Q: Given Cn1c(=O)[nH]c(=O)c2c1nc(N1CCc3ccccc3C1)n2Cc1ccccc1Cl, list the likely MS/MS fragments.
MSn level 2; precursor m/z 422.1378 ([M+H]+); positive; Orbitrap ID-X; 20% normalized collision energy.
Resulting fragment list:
ABUNDANT, above 30% of base peak at m/z 297.1217 [C15H15N5O2+], 422.1371 [C22H21ClN5O2+].
LESS ABUNDANT, 5-30% at m/z 296.1142 [C15H14N5O2+].
LOW ABUNDANCE, below 5% at m/z 125.0150 [C7H6Cl+].
